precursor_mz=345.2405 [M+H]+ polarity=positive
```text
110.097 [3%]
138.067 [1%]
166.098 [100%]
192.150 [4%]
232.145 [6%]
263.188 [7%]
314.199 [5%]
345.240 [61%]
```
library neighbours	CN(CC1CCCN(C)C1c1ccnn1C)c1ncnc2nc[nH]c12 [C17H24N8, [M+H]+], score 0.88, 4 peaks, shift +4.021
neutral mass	344.2325
candidate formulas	C18H28N6O (+2.2 ppm), C16H33N4O2P (-2.6 ppm), C13H28F4N6 (+6.0 ppm), C17H32N2O5 (+6.1 ppm); 17 CHNOPSFCl formulas within 10 ppm
formula	C18H28N6O
neutral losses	CH5N (methylamine) to 314.199
smiles	O(CC)c1cncc(N(C)CC2CCCN(C)C2c2ccnn2C)n1
instrument	Bruker timsTOF Pro 2
collision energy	20 eV
ccs	179.5
